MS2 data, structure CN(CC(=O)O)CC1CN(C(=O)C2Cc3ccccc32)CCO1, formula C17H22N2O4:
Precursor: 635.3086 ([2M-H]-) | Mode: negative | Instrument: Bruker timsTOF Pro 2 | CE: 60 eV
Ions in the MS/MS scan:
317.1501	36	C17H21N2O4-
190.0872	24	C11H12NO2-
187.1096	100	C8H15N2O3-
174.0915	10	C11H12NO-
131.0486	45	C9H7O-
88.0404	34	C3H6NO2-
CCS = 242.4
